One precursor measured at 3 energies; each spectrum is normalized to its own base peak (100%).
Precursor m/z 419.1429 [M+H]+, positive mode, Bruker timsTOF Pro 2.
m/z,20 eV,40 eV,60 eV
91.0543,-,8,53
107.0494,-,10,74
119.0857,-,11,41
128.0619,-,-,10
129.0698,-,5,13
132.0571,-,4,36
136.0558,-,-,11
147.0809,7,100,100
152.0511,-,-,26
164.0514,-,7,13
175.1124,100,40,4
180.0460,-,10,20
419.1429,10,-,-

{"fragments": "164.0514 C9H7FNO+; 152.0511 C8H7FNO+; 147.0809 C10H11O+; 136.0558 C8H7FN+; 132.0571 C9H8O+; 129.0698 C10H9+; 119.0857 C9H11+; 107.0494 C7H7O+", "formula": "C21H23FN2O4S", "name": "6-{[2-(4-ethoxyphenyl)pyrrolidin-1-yl]sulfonyl}-7-fluoro-1,2,3,4-tetrahydroquinolin-2-one", "smiles": "c1cc(OCC)ccc1C1CCCN1S(=O)(=O)c1cc2c(cc1F)NC(=O)CC2"}
